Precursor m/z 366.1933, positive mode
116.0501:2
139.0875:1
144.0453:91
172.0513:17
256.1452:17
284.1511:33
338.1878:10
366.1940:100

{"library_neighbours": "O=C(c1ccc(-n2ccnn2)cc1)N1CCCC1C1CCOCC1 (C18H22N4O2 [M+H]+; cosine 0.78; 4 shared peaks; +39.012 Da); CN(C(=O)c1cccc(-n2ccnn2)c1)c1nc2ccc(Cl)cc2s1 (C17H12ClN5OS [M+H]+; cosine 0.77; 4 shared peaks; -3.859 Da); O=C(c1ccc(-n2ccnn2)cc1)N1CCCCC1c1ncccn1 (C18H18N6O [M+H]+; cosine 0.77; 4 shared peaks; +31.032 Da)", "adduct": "[M+H]+", "candidate_formulas": "C17H32FNO2S2 (+0.5 ppm), C20H23N5O2 (+2.3 ppm), C17H27ClF3N3 (+4.0 ppm), C15H23F4N5O (+5.9 ppm), C20H28FNO2S (+9.7 ppm); 40 CHNOPSFCl formulas within 10 ppm", "formula": "C20H23N5O2", "smiles": "n1nccn1-c1ccc(C(=O)N2CC3CN(C(=O)C4CCC4)CC3C2)cc1", "instrument": "Bruker timsTOF Pro 2", "collision_energy": "20 eV", "ccs": "190.6"}
